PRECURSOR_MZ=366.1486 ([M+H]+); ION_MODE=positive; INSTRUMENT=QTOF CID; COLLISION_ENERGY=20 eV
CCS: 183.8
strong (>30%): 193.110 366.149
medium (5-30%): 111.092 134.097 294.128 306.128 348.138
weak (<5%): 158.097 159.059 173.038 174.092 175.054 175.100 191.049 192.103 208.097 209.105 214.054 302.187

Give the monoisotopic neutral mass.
365.1409
Give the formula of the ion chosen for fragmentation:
C17H24N3O4S+
What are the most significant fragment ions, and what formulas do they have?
348.138 C17H22N3O3S+; 294.128 C14H20N3O2S+; 193.110 C11H15NO2+
m/z 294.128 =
C14H20N3O2S+
What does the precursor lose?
H2O (water) to 348.138
Neutral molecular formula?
C17H23N3O4S
Number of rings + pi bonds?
8
Which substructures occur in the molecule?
carboxylic acid; aniline nitrogen; sulfonamide; benzene ring; imidazole
Structure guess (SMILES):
CCn1cc(S(=O)(=O)N(CCC(=O)O)c2cc(C)cc(C)c2)nc1C
